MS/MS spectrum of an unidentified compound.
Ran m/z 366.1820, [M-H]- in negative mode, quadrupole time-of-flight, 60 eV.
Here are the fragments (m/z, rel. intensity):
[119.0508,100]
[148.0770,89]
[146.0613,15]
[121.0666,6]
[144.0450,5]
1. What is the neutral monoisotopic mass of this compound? 367.1896
2. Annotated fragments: 148.0770 C9H10NO-; 146.0613 C9H8NO-; 144.0450 C9H6NO-; 121.0666 C8H9O-; 119.0508 C8H7O-
3. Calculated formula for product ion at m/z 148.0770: C9H10NO-
4. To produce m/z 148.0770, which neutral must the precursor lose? C12H14N2O2
5. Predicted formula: C21H25N3O3
6. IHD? 11
7. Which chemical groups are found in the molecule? amide, phenol, urea, benzene ring
8. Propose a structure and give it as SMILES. CN(C)C(=O)CC(NC(=O)N1CCc2ccc(O)cc2C1)c1ccccc1
